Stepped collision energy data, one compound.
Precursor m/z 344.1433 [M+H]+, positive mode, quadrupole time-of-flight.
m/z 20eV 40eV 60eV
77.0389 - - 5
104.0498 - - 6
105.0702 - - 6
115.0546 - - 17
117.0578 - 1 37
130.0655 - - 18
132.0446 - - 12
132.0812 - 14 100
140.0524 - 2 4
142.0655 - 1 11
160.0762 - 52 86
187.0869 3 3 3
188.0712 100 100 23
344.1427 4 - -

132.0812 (C9H10N+) becomes the base peak at high energy, while 188.0712 (C11H10NO2+) holds that role at low energy.
Question: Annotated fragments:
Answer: 188.0712 C11H10NO2+, 160.0762 C10H10NO+, 142.0655 C10H8N+, 132.0812 C9H10N+, 132.0446 C8H6NO+, 130.0655 C9H8N+, 117.0578 C8H7N+, 115.0546 C9H7+
Question: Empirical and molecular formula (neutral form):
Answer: C18H21N3O2S
Question: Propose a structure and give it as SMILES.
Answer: CCC(NC(=O)c1ccccc1N1CCCC1=O)c1nc(C)cs1
Question: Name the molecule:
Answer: N-[1-(4-methyl-1,3-thiazol-2-yl)propyl]-2-(2-oxopyrrolidin-1-yl)benzamide
